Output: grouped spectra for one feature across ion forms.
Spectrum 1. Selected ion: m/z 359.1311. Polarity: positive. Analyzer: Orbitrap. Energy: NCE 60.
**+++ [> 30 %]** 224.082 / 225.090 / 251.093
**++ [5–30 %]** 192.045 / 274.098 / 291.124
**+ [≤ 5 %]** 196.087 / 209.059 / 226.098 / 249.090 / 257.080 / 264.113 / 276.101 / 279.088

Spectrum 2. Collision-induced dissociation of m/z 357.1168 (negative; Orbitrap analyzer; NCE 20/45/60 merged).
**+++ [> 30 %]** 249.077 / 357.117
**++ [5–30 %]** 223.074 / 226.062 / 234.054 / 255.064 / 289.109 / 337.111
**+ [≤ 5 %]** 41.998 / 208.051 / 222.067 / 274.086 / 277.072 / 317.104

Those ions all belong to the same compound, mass 358.1238 from 359.1311 as [M+H]+, 358.1241 from 357.1168 as [M-H]-.
- Proposed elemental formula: C18H16F2N4O2
- Main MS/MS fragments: from the [M-H]- precursor, 337.111 C18H14FN4O2-; 289.109 C17H13N4O-; 249.077 C14H9N4O-; 223.074 C13H9N3O-; 208.051 C12H6N3O-
- Best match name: N-[1-(difluoromethyl)cyclopropyl]-3-{1-methyl-2-oxo-1H,2H,3H-imidazo[4,5-b]pyridin-6-yl}benzamide
- Please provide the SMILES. Cn1c(=O)[nH]c2ncc(-c3cccc(C(=O)NC4(C(F)F)CC4)c3)cc21
